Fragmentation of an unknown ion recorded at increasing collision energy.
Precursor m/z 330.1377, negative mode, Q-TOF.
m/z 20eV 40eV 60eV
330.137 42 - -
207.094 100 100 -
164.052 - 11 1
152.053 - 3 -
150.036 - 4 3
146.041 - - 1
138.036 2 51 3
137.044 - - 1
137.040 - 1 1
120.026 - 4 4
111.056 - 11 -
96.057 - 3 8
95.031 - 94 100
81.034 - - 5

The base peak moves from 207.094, C11H12FN2O-, at the lowest energy to 95.031, C6H4F-, at the highest.
- Which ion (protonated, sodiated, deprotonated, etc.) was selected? [M-H]-
- Which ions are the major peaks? 207.094 C11H12FN2O-; 164.052 C9H7FNO-; 138.036 C7H5FNO-; 111.056 C5H7N2O-; 95.031 C6H4F-
- So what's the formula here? C16H18FN5O2
- Any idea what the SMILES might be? Cn1nccc1NC(=O)N1CCN(C(=O)c2ccc(F)cc2)CC1
